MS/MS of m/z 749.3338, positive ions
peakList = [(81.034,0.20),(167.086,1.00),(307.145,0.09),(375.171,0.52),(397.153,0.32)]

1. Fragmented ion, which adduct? [2M+H]+
2. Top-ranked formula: C23H22N2O3
3. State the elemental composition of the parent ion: C46H45N4O6+
4. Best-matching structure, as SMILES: c1(C(NC(=O)C2CC(=O)N(Cc3ccco3)C2)c2ccccc2)ccccc1
5. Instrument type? Bruker timsTOF Pro 2
6. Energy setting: 20/40/60 eV combined
7. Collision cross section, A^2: 271.0
